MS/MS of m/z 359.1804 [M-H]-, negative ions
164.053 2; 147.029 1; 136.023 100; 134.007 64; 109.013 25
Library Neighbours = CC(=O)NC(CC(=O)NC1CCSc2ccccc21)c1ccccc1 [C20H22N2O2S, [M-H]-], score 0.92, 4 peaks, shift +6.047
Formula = C20H28N2O2S
Fragments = 136.023 C7H6NS-; 134.007 C7H4NS-; 109.013 C6H5S-
Smiles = CC(C)(C)C(=O)N1CCC(C(=O)NC2CCSc3ccccc32)CC1
Instrument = Bruker timsTOF Pro 2
Collision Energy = 60 eV
Ccs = 193.8
